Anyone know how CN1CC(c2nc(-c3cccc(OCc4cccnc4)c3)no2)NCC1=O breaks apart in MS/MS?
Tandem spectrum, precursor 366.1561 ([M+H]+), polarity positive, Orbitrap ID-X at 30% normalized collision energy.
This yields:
m/z: 113.0709 | I: 100; m/z: 254.0928 | I: 79
m/z: 211.0869 | I: 68; m/z: 85.0760 | I: 53
m/z: 93.0573 | I: 41; m/z: 366.1560 | I: 14
m/z: 92.0495 | I: 8; m/z: 295.1196 | I: 3
